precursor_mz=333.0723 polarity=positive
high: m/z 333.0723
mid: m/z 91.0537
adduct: [M+H]+
formula: C16H16N2O2S2
fragments: 91.0537 C7H7+
diagnostic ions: 91.0537 = benzyl/tropylium
smiles: CN(Cc1ccccc1)c1nc2c(S(C)(=O)=O)cccc2s1
instrument: Orbitrap ID-X
collision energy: NCE 20%
